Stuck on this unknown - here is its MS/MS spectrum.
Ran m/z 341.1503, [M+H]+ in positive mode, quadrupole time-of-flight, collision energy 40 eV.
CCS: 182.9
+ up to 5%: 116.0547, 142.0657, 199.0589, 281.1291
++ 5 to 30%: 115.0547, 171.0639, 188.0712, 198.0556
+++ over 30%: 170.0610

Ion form [M+H]+; neutral M computed as 341.1503 - 1.0073 = 340.1430.
10 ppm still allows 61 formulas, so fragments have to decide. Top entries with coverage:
C10H22FN6O4P +1.8 ppm, 88%
C19H20N2O4 +2.1 ppm, 93%
C9H18F2N8O4 +3.3 ppm, 90%
The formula C19H20N2O4 best accounts for the observed fragments, at +2.1 ppm and RDBE 11.
Which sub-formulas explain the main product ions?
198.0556 C12H8NO2+, loss of C7H13NO2
188.0712 C11H10NO2+, loss of C8H11NO2
170.0610 C11H8NO+, loss of C8H13NO3
142.0657 C10H8N+, loss of C9H13NO4
Proposed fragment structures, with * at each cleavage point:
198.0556 *C(=O)c1ccc(Oc2ccccc2)cn1
170.0610 *c1ccc(Oc2ccccc2)cn1
It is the C19H20N2O4 compound drawn as COC(=O)C1(C)CCCN1C(=O)c1ccc(Oc2ccccc2)cn1.
